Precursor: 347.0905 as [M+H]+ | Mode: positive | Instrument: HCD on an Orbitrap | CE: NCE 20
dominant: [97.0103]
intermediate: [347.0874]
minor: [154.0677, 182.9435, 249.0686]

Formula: C16H15ClN4O3
Name: N-(2-CHLORO-4-METHYLPHENYL)-2-{3,6-DIMETHYL-4-OXO-4H,5H-[1,2]OXAZOLO[5,4-D]PYRIMIDIN-5-YL}ACETAMIDE
Smiles: Cc1ccc(NC(=O)Cn2c(C)nc3onc(C)c3c2=O)c(Cl)c1
